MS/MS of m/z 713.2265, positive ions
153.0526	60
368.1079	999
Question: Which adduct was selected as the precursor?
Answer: [2M+Na]+
Question: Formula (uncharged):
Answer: C16H18F3NO4
Question: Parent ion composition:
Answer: C32H36F6N2NaO8+
Question: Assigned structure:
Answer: O=C(O)CN(Cc1ccc(C(F)(F)F)cc1)C(=O)C1CCCOC1
Question: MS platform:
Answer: Bruker timsTOF Pro 2
Question: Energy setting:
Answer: 40 eV
Question: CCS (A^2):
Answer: 262.7
